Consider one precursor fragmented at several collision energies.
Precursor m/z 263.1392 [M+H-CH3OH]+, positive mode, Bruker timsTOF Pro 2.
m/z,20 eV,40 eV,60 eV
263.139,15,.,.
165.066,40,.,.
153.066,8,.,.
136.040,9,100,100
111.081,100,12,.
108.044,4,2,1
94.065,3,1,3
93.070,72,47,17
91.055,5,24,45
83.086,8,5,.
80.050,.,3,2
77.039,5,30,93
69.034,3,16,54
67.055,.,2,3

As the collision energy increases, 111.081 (C7H11O+) gives way to 136.040 (C7H6NO2+) as the dominant ion.
- MS2 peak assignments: 165.066 C8H9N2O2+, 136.040 C7H6NO2+, 111.081 C7H11O+, 93.070 C7H9+, 91.055 C7H7+, 77.039 C6H5+, 69.034 C4H5O+
- Molecular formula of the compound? C15H22N2O4
- SMILES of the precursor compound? COC(=O)C(CNC(=O)c1cc(C2CC2)on1)CC(C)C
- Exam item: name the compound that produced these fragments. methyl 2-{[(5-cyclopropyl-1,2-oxazol-3-yl)formamido]methyl}-4-methylpentanoate
